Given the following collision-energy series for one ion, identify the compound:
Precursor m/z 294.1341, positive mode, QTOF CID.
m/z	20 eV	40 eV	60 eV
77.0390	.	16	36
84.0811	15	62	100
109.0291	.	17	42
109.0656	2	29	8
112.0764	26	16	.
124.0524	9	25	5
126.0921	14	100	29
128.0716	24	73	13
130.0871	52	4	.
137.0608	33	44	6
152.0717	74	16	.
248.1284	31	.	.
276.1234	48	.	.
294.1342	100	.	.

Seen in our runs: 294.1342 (C15H20NO5+) tops the low-energy scan, 84.0811 (C5H10N+) tops the high-energy scan.
State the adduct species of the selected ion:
[M+H]+
Candidate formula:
C15H19NO5
Which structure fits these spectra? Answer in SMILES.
C(Oc1ccc(OC)cc1)C(=O)N1CCCC(C(=O)O)C1
